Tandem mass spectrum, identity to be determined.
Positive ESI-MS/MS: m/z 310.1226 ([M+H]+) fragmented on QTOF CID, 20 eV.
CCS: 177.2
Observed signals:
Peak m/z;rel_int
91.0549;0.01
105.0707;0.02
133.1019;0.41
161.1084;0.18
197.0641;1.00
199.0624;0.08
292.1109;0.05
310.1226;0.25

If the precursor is [M+H]+, then M = 310.1226 - 1.0073 = 309.1153 Da.
Got 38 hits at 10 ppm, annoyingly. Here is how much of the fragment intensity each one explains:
C12H13F2N7O +1.2 ppm, 100%
C14H19N3O3S +2.0 ppm, 100%
C9H14F3N7O2 -2.5 ppm, 100%
The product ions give C14H19N3O3S and C12H13F2N7O the same support; formula: C14H19N3O3S (+2.0 ppm, RDBE 7).
Which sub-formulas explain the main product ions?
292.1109 C14H18N3O2S+, loss of water (H2O)
197.0641 C10H13O2S+, loss of C4H7N3O
133.1019 C10H13+, loss of C4H7N3O3S
Likely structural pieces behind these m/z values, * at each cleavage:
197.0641 *S(=O)(=O)c1ccc(C(C)(C)C)cc1
133.1019 *c1ccc(C(C)(C)C)cc1
Taken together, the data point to 4-tert-butyl-N-[(3-methyl-1,2,4-oxadiazol-5-yl)methyl]benzene-1-sulfonamide (C14H19N3O3S; Cc1noc(CNS(=O)(=O)c2ccc(C(C)(C)C)cc2)n1).
